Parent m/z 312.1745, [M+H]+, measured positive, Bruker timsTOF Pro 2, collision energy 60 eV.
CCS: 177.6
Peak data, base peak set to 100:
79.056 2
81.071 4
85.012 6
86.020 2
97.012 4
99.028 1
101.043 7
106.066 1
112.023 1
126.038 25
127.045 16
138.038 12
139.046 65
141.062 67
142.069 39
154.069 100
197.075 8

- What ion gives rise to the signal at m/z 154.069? C8H12NS+
- Seeing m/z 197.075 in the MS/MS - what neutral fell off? C6H13NO
- What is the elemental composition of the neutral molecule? C15H25N3O2S
- Sum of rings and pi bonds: 5
- Contained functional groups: alcohol, urea, thiazole
- Assigned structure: CCc1nc(CCNC(=O)NCC2CCC(O)C2)sc1C
